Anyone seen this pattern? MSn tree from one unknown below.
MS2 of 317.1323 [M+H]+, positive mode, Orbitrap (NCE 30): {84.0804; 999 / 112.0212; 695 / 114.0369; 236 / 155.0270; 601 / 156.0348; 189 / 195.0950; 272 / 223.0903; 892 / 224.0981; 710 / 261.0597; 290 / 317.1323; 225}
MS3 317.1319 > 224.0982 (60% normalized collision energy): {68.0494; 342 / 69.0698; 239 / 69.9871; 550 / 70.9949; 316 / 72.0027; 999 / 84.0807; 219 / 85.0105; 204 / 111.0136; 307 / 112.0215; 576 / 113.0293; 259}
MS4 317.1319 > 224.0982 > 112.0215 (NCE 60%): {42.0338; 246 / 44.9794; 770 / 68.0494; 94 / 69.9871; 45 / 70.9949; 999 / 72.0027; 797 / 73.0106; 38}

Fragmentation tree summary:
C17H21N2O2S+ -(C6H5O)-> C11H16N2OS+ -(C6H10NO)-> C5H6NS+
Formula	C17H20N2O2S
Smiles	Cc1nc(COc2ccccc2)sc1C(=O)NC1CCCC1
